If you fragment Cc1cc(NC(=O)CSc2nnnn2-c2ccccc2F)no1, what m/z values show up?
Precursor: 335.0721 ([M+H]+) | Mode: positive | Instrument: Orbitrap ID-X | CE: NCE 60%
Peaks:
# mass/charge I(rel) Annotation
1 43.018 100 C2H3O+
2 84.044 78 C4H6NO+
3 44.979 50 CHS+
4 125.034 33 C5H5N2O2+
5 116.016 33
6 143.027 31 C5H7N2OS+
7 59.990 21 CH2NS+
8 42.034 18 C2H4N+
9 129.011 14 C4H5N2OS+
10 86.005 13
11 127.050 13 C5H7N2O2+
12 109.039 10 C5H5N2O+
